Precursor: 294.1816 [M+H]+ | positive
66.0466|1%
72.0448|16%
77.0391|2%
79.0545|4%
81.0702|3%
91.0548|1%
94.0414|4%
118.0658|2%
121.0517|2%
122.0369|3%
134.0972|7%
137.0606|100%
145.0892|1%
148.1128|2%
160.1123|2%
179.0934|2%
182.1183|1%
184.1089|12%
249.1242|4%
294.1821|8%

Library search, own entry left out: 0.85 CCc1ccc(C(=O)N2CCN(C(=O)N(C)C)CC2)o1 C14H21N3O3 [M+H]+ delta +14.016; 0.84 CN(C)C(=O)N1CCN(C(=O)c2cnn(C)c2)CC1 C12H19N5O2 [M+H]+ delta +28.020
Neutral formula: C15H23N3O3
Assigned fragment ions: 249.1242 C13H17N2O3+, 184.1089 C8H14N3O2+, 137.0606 C8H9O2+, 134.0972 C9H12N+, 79.0545 C6H7+, 72.0448 C3H6NO+
Candidate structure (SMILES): C1CN(C(=O)N(C)C)CCN1C(=O)c1oc(CC)cc1C
Identified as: 4-(5-ethyl-3-methylfuran-2-carbonyl)-N,N-dimethylpiperazine-1-carboxamide
MS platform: Bruker timsTOF Pro 2
Collision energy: stepped 20/40/60 eV
CCS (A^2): 165.6
